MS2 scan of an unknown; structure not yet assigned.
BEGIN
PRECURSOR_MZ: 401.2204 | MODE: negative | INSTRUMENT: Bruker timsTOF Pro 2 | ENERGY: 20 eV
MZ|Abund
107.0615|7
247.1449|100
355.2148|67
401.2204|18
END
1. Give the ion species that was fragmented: [M+HCOO]-
2. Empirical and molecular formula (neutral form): C20H28N4O2
3. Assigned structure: CC(=O)NC1(CNC(=O)Nc2ccnc(C)c2)C2CC3CC(C2)CC1C3
4. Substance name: N-[2-({[(2-methylpyridin-4-yl)carbamoyl]amino}methyl)adamantan-2-yl]acetamide
